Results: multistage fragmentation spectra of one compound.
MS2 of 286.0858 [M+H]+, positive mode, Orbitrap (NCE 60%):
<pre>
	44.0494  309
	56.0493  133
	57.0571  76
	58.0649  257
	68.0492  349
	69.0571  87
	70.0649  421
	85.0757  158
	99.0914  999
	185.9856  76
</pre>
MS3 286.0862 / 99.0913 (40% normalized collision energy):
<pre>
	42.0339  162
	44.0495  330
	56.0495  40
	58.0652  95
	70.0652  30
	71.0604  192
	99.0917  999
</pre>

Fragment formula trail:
C11H16N3O4S+, minus C6H5NO4S gives C5H11N2+
Question: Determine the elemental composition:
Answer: C11H15N3O4S
Question: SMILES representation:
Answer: O=[N+]([O-])c1ccccc1S(=O)(=O)N1CCCNCC1
